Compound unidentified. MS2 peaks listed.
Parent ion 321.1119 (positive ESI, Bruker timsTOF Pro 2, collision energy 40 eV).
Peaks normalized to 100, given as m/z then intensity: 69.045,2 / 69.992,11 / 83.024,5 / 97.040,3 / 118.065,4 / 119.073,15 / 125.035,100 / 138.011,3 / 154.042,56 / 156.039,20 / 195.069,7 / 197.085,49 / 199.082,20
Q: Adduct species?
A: [M+H]+
Q: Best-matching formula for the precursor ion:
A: C15H18ClN4O2+
Q: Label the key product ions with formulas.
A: 197.085 C10H14ClN2+; 195.069 C10H12ClN2+; 154.042 C8H9ClN+; 125.035 C5H5N2O2+; 119.073 C8H9N+; 118.065 C8H8N+; 83.024 C3H3N2O+
Q: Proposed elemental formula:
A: C15H17ClN4O2
Q: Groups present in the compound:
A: aniline nitrogen; urea; benzene ring; piperazine; aryl chloride
Q: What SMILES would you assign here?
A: Cc1cc(NC(=O)N2CCN(c3cccc(Cl)c3)CC2)no1
